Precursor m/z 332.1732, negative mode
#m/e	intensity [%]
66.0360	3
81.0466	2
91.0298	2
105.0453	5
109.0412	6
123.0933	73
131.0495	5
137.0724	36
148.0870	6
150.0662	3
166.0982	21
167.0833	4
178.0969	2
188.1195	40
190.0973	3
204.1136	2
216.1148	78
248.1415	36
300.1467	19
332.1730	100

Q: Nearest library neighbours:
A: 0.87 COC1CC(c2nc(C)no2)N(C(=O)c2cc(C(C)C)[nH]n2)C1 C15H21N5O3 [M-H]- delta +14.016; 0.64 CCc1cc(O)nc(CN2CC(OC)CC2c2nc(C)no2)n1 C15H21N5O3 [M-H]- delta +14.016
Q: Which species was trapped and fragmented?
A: [M-H]-
Q: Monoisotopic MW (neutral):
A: 333.1801
Q: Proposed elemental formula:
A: C16H23N5O3
Q: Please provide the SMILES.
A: COC1CC(c2nc(C)no2)N(C(=O)c2cc(CC(C)C)n[nH]2)C1
Q: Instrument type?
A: Bruker timsTOF Pro 2
Q: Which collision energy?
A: 20/40/60 eV combined
Q: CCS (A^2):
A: 189.4
